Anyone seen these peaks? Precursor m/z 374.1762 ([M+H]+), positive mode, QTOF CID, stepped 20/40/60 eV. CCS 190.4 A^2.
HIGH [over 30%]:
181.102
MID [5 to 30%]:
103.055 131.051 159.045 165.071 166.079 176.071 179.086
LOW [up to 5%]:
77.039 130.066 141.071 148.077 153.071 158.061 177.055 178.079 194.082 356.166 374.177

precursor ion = C24H24NO3+
fragments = 181.102 C14H13+; 179.086 C14H11+; 176.071 C10H10NO2+; 159.045 C10H7O2+; 148.077 C9H10NO+; 131.051 C9H7O+; 103.055 C8H7+
formula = C24H23NO3
rdbe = 14
smiles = O=C(CCc1ccccc1C(=O)O)NC(Cc1ccccc1)c1ccccc1
name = 2-{2-[(1,2-diphenylethyl)carbamoyl]ethyl}benzoic acid
